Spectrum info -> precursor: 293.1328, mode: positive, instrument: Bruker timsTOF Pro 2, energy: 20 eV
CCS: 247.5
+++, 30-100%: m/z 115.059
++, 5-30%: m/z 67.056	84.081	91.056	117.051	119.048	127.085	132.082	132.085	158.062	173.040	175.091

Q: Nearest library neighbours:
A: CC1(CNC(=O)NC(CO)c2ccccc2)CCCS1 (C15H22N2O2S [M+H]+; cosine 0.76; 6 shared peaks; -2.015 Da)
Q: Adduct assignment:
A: [M+H]+
Q: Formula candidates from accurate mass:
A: C20H17FO (-2.8 ppm), C15H20N2O2S (+3.3 ppm), C14H22ClFO3 (+4.7 ppm), C12H18F2N2O4 (+7.1 ppm), C12H16N6O3 (-9.8 ppm); 31 CHNOPSFCl formulas within 10 ppm
Q: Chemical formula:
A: C15H20N2O2S
Q: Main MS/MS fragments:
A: 175.091 C7H15N2OS+; 119.048 C8H7O+; 115.059 C6H11S+
Q: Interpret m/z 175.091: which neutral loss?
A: C8H6O
Q: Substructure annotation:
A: urea; thioether; benzene ring
Q: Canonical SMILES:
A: CSC1CCCC1NC(=O)NC1COc2ccccc21
